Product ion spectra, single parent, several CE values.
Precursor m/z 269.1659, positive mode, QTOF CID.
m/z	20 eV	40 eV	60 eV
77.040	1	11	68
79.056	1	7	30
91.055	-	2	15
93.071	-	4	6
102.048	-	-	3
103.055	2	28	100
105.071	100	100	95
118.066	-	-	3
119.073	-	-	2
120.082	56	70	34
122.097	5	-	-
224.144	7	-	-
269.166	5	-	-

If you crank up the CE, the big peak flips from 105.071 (C8H9+) to 103.055 (C8H7+).
{"adduct": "[M+H]+", "formula": "C17H20N2O", "smiles": "c1cccc(CC(N)C(=O)NCc2ccc(C)cc2)c1", "name": "(2S)-2-amino-N-[(4-methylphenyl)methyl]-3-phenylpropanamide"}
